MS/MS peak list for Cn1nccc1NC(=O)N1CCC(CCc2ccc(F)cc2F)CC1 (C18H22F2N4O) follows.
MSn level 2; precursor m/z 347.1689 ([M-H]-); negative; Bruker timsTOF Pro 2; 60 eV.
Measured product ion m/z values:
5-30%: m/z 200.087, 198.073, 196.056, 119.031, 107.031, 96.057, 81.034
>30%: m/z 202.104, 127.037, 113.021, 107.013, 93.015
